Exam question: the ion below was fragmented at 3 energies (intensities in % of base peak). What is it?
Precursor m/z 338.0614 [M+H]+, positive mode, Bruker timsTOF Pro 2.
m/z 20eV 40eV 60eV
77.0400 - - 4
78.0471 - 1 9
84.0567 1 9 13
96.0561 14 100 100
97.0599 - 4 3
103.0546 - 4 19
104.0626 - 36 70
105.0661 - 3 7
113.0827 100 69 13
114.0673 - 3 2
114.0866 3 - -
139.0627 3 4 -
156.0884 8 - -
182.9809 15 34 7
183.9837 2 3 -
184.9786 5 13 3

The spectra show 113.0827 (C4H9N4+) as the strongest signal at low energy, with 96.0561 (C4H6N3+) taking its place at high energy.
FRAGMENTS	182.9809 C8H8Br+, 113.0827 C4H9N4+, 104.0626 C8H8+, 103.0546 C8H7+, 96.0561 C4H6N3+, 84.0567 C3H6N3+
FORMULA	C13H16BrN5O
SMILES	C(NC(=O)NC(C)c1ccc(Br)cc1)c1n[nH]c(C)n1
